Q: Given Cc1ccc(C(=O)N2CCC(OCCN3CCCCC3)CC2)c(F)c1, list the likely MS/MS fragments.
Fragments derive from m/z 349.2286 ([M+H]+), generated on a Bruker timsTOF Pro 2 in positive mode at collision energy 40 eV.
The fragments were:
mz,intensity,formula
109.045,2,C7H6F+
112.113,51,C7H14N+
130.124,5,C7H16NO+
137.041,100,C8H6FO+
220.114,7,C13H15FNO+
349.229,7,C20H30FN2O2+
Collision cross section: 179.4
